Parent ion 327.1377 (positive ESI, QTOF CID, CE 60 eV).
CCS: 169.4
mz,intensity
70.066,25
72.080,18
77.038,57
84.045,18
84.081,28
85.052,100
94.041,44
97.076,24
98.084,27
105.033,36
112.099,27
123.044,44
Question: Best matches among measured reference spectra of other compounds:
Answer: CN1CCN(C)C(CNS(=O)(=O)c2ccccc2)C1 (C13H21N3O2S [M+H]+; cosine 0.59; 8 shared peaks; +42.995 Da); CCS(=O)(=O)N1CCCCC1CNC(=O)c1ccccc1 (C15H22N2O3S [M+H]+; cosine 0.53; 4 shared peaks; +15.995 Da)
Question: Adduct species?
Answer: [M+H]+
Question: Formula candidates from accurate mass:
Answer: C15H22N2O4S (+1.2 ppm), C10H20ClF5N4 (+2.3 ppm), C17H24Cl2N2 (-3.8 ppm), C9H23N6O3PS (+4.4 ppm), C11H22N2O9 (-6.5 ppm); 53 CHNOPSFCl formulas within 10 ppm
Question: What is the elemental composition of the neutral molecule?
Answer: C15H22N2O4S
Question: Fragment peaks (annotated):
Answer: 123.044 C7H7O2+, 112.099 C6H12N2+, 105.033 C7H5O+, 98.084 C5H10N2+, 94.041 C6H6O+, 85.052 C4H7NO+, 84.081 C5H10N+, 77.038 C6H5+
Question: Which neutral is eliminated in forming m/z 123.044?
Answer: C8H16N2O2S
Question: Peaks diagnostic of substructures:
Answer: 77.038 = phenyl
Question: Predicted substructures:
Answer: amide; sulfone; tertiary amine; benzene ring; piperazine
Question: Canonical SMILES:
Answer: CC1CN(C)CCN1C(=O)COc1cccc(S(C)(=O)=O)c1
